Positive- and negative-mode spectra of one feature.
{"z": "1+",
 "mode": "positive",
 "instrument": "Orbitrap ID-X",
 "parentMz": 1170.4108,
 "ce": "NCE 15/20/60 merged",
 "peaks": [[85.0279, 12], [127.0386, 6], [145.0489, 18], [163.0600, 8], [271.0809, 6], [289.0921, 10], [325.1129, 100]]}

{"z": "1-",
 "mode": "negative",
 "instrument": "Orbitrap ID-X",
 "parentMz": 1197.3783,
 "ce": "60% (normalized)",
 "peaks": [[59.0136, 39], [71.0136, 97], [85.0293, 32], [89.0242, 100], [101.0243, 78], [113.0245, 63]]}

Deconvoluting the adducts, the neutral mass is 1152.3770 from 1170.4108 as [M+NH4]+, 1152.3801 from 1197.3783 as [M+HCOO]-.
Question: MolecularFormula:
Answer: C42H72O36
Question: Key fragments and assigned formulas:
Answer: from the [M+NH4]+ precursor, 325.1129 C12H21O10+; 289.0921 C12H17O8+; 163.0600 C6H11O5+; 145.0489 C6H9O4+; 85.0279 C4H5O2+
Question: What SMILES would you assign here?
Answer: C1(O)C(O)C(CO)OC1(COC1(CO)OC(CO)C(O)C1O)OCC1(OCC2(OCC3(OCC4(OC5OC(CO)C(O)C(O)C5O)OC(CO)C(O)C4O)OC(CO)C(O)C3O)OC(CO)C(O)C2O)OC(CO)C(O)C1O
Question: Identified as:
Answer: 1-Kestoheptaose
